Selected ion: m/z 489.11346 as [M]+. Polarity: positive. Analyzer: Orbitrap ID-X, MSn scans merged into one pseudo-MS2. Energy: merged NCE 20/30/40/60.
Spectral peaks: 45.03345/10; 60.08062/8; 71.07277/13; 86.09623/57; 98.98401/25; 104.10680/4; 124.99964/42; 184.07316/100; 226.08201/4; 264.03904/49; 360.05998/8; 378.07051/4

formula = C14H27N4O11P2+
groups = alcohol; quaternary ammonium; phosphate; pyrimidine
smiles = C[N+](C)(C)CCOP(=O)(O)OP(=O)(O)OCC1OC(n2ccc(N)nc2=O)C(O)C1O
name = CDP-choline
